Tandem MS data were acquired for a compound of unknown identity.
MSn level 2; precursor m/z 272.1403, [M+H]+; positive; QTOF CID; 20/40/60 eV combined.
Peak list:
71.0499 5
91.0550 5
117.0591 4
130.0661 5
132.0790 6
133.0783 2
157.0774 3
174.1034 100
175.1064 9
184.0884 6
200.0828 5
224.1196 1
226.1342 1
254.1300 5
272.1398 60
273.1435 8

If [M+H]+ is correct, the neutral compound is 272.1403 - 1.0073 = 271.1330 Da.
10 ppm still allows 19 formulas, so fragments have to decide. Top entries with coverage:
C13H22NO3P -2.6 ppm, 86%
C15H17N3O2 +3.5 ppm, 90%
C7H21N5O4S +5.9 ppm, 25%
C8H14FN9O +9.2 ppm, 90%
C10H15F2N7 -9.9 ppm, 80%
Equal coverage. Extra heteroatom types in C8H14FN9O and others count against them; C15H17N3O2 stands (+3.5 ppm, RDBE 9).
Fragment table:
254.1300 C15H16N3O+, loss of water (H2O)
200.0828 C11H10N3O+, loss of C4H8O
184.0884 C11H10N3+, loss of C4H8O2
174.1034 C10H12N3+, loss of C5H6O2
157.0774 C10H9N2+, loss of C5H9NO2
91.0550 C7H7+, loss of C8H11N3O2
71.0499 C4H7O+, loss of C11H11N3O
Which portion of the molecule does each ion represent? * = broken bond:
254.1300 *CCCC(*)C(=O)Nc1cc(-c2ccccc2C)n[nH]1
200.0828 *C(=O)Nc1cc(-c2ccccc2C)n[nH]1
174.1034 *Nc1cc(-c2ccccc2C)n[nH]1
157.0774 *c1cc(-c2ccccc2C)n[nH]1
Output: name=N-[3-(2-methylphenyl)-1H-pyrazol-5-yl]oxolane-2-carboxamide; formula=C15H17N3O2; smiles=Cc1ccccc1-c1cc(NC(=O)C2CCCO2)[nH]n1
